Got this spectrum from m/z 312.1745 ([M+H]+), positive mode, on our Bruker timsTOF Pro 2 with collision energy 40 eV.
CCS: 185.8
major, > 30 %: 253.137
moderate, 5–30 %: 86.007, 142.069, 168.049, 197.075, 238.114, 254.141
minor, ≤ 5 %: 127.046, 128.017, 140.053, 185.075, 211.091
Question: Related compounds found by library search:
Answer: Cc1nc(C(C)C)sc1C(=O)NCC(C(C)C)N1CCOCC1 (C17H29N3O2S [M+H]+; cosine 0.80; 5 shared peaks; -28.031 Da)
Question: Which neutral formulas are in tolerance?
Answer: C15H25N3O2S (+1.5 ppm), C15H22FN3O3 (+8.7 ppm), C13H24F3N3S (+9.4 ppm); 24 CHNOPSFCl formulas within 10 ppm
Question: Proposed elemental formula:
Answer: C15H25N3O2S
Question: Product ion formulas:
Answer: 253.137 C13H21N2OS+, 238.114 C12H18N2OS+, 197.075 C9H13N2OS+, 168.049 C8H10NOS+, 142.069 C7H12NS+
Question: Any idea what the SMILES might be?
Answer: CNC(=O)C(CC(C)C)NC(=O)c1cnc(C(C)(C)C)s1
